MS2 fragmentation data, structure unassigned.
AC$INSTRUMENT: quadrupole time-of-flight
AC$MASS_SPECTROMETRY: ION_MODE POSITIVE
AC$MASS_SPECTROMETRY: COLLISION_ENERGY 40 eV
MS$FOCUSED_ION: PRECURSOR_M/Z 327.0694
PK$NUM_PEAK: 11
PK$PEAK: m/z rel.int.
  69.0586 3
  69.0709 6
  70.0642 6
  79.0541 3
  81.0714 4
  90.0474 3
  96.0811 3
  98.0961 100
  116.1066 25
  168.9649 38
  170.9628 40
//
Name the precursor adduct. [M+H]+
What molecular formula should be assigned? C14H19BrN2O2
Please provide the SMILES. CC(O)C1CCN(C(=O)NCc2ccc(Br)cc2)C1
